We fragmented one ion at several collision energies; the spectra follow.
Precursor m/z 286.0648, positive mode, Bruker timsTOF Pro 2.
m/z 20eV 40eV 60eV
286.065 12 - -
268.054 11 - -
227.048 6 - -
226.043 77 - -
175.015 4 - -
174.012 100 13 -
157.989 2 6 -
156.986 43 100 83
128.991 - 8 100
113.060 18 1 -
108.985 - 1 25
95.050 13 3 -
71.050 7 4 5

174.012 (C7H6ClFNO+) rules the low-energy spectrum, and 128.991 (C6H3ClF+) rules the high-energy one.
adduct	[M+H]+
fragments	268.054 C13H12ClFNO2+; 226.043 C11H10ClFNO+; 174.012 C7H6ClFNO+; 156.986 C7H3ClFO+; 128.991 C6H3ClF+; 113.060 C6H9O2+
formula	C13H13ClFNO3
smiles	C(=O)(NC(CC(=O)O)C1CC1)c1cc(Cl)ccc1F
